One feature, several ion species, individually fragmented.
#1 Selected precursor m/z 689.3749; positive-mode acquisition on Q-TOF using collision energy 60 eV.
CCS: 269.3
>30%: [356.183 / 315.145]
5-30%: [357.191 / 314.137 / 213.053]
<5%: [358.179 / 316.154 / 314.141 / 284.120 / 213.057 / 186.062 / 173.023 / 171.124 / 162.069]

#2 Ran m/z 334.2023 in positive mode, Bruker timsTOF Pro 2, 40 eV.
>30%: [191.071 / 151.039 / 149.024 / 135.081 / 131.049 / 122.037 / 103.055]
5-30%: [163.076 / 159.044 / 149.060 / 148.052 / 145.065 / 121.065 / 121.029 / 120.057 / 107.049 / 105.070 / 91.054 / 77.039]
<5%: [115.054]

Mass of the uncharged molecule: 333.1928 from 689.3749 as [2M+Na]+; 333.1950 from 334.2023 as [M+H]+.
Formula: C19H27NO4
Fragments: from the [2M+Na]+ precursor, 356.183 C19H27NNaO4+; 314.137 C16H21NNaO4+; 213.053 C11H10NaO3+; 162.069 C10H10O2+
Smiles: C=CCOc1ccc(C(=O)N2CCCC(COC)CC2)cc1OC
